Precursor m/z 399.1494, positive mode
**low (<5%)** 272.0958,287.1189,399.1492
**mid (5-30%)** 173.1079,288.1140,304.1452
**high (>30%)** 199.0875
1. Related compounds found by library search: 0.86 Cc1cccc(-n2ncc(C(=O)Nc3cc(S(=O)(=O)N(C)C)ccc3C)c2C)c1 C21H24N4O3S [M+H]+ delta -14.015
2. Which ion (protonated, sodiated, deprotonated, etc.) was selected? [M+H]+
3. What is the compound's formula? C20H22N4O3S
4. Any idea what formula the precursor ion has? C20H23N4O3S+
5. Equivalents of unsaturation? 12
6. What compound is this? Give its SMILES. c1(C)c(C(=O)Nc2ccc(C)c(S(=O)(=O)NC)c2)c(C)nn1-c1ccccc1
7. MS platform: Bruker timsTOF Pro 2
8. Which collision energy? 40 eV
9. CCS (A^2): 189.0
